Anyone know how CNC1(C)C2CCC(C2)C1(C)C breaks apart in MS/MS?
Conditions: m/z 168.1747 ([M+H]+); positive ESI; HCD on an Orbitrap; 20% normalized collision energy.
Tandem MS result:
81.0695, 100; 137.1321, 94; 168.1745, 6
